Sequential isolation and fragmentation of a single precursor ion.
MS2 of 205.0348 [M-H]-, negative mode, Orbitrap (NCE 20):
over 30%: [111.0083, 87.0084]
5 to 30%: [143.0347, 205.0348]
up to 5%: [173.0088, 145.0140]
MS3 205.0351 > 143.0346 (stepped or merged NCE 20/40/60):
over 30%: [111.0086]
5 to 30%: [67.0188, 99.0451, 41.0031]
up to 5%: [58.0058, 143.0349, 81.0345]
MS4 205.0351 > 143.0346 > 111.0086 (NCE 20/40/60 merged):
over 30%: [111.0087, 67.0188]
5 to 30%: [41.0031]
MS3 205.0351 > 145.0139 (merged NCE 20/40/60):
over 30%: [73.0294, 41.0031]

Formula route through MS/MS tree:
C7H9O7- -(CH2O3)-> C6H7O4- -(CH4O)-> C5H3O3-
C7H9O7- -(C2H4O2)-> C5H5O5-
Elemental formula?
C7H10O7
From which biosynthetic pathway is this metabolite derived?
Fatty acids > Fatty Acids and Conjugates > Hydroxy fatty acids
Annotated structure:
COC(=O)CC(O)(CC(=O)O)C(=O)O
Organisms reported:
Opuntia ficus-indica
